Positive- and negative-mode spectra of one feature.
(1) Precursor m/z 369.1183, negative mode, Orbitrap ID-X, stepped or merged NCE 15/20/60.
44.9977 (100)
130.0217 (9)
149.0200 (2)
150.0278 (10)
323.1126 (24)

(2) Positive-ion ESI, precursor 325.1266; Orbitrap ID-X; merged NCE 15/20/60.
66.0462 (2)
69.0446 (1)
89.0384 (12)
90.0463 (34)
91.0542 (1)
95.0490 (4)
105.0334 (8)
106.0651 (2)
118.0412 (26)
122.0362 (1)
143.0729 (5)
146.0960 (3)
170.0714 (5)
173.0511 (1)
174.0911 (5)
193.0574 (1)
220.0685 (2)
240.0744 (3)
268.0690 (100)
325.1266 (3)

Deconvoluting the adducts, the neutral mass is 324.1201 from 369.1183 as [M+HCOO]-, 324.1193 from 325.1266 as [M+H]+.
formula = C15H15F3N4O
fragments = from the [M+HCOO]- precursor, 323.1126 C15H14F3N4O-, 150.0278 C4H3F3N3-, 130.0217 C4H2F2N3-
smiles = Nc1cn(Cc2ccc(C(=O)NC3CC3)cc2)nc1C(F)(F)F
